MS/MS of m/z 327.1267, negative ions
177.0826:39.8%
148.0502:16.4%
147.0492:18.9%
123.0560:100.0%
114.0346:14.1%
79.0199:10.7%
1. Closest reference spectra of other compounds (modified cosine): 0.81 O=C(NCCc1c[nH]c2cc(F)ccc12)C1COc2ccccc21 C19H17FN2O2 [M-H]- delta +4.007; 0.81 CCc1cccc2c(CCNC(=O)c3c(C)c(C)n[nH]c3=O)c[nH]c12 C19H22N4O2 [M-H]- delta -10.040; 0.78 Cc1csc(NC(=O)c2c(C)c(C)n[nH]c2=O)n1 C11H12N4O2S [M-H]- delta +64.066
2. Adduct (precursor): [M-H]-
3. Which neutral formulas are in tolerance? C18H21N2O2P (-0.3 ppm), C17H17FN4O2 (+1.3 ppm), C20H24S2 (+6.2 ppm), C17H22F2O2S (+9.5 ppm), C12H15F3N8 (-9.8 ppm); 51 CHNOPSFCl formulas within 10 ppm
4. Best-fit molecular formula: C17H17FN4O2
5. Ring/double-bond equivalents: 11
6. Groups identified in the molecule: amide, benzene ring, indole, aryl fluoride
7. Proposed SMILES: Cc1n[nH]c(=O)c(C(=O)NCCc2c[nH]c3ccc(F)cc23)c1C
8. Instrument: Bruker timsTOF Pro 2
9. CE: 60 eV
10. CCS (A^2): 181.5
